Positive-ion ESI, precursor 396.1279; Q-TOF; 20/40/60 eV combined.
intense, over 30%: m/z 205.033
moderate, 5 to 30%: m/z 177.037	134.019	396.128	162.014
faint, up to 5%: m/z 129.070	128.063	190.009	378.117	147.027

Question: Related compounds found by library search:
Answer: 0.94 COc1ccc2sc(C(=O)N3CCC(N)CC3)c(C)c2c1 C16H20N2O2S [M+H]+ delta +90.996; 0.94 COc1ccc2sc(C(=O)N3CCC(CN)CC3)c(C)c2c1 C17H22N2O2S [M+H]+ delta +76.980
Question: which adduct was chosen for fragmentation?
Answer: [M+H]+
Question: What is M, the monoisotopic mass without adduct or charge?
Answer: 395.1191
Question: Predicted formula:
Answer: C22H21NO4S
Question: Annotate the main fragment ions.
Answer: 205.033 C11H9O2S+, 177.037 C10H9OS+, 162.014 C9H6OS+, 134.019 C8H6S+, 129.070 C10H9+
Question: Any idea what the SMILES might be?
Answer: COc1ccc2sc(C(=O)N3CC(C(=O)O)C(c4ccccc4)C3)c(C)c2c1
Question: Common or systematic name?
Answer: (3S,4R)-1-(5-methoxy-3-methyl-1-benzothiophene-2-carbonyl)-4-phenylpyrrolidine-3-carboxylic acid
